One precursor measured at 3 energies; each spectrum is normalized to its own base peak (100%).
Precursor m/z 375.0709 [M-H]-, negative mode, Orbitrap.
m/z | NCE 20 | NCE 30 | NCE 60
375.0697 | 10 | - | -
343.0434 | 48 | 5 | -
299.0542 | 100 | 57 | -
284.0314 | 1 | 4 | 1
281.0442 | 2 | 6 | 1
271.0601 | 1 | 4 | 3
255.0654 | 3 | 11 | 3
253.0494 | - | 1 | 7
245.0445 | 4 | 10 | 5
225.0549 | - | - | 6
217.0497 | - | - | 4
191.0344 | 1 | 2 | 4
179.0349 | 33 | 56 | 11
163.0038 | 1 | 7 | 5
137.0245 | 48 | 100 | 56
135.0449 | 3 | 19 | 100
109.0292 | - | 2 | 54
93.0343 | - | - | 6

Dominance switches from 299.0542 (C16H11O6-) to 135.0449 (C8H7O2-) across the collision energy range.
{"fragments": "343.0434 C17H11O8-, 299.0542 C16H11O6-, 255.0654 C15H11O4-, 179.0349 C9H7O4-, 137.0245 C7H5O3-, 135.0449 C8H7O2-, 109.0292 C6H5O2-", "formula": "C18H16O9", "class": "Phenylpropanoids and polyketides > Depsides and depsidones", "smiles": "COCc1c(O)c(C(=O)O)c(C)c2c1OC(=O)c1c(C)cc(O)c(O)c1O2"}
